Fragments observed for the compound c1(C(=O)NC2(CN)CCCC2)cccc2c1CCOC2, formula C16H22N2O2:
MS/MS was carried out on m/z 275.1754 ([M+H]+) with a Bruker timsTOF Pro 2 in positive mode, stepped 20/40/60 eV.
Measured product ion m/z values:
Major, above 30% of base peak: 103.055; 161.061; 258.150
Moderate, 5-30%: 77.039; 81.071; 98.097; 105.071; 131.050; 133.066; 275.176
